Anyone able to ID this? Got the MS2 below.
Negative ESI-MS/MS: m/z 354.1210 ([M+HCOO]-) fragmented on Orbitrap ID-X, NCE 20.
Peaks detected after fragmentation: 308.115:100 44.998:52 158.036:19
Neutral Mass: 309.1226
Precursor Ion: C17H16N5O4-
Fragments: 308.115 C16H14N5O2-, 158.036 C8H4N3O-
Neutral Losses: CH2O2 (formic acid from the adduct) to 308.115
Formula: C16H15N5O2
Rdbe: 12
Groups: lactam; methoxy; nitrile; pyridine; piperazine
Smiles: n1ccc(N2CCN(c3ccc(C#N)cn3)CC2=O)cc1OC
